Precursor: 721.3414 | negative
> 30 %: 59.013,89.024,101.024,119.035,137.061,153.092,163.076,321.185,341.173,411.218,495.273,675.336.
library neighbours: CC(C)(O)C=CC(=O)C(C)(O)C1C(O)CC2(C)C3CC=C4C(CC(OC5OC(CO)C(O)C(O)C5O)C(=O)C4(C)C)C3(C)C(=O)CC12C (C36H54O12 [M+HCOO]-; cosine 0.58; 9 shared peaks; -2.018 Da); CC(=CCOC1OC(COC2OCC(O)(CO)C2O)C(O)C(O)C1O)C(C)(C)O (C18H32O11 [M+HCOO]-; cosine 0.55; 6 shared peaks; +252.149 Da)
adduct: [M+HCOO]-
formula: C36H52O12
fragments: 675.336 C36H51O12-; 341.173 C21H25O4-; 137.061 C8H9O2-
diagnostic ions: 59.013 = acetate or sugar cross-ring ion
np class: Terpenoids / Triterpenoids / Cucurbitane triterpenoids
name: Cucurbitacine I glucoside
smiles: C1=C2C(C=C(OC3OC(CO)C(O)C(O)C3O)C(=O)C2(C)C)C2(C)C(=O)CC3(C)C(C(C)(O)C(=O)C=CC(C)(C)O)C(O)CC3(C)C2C1
main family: Cucurbitaceae
instrument: Orbitrap ID-X
collision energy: NCE 30%
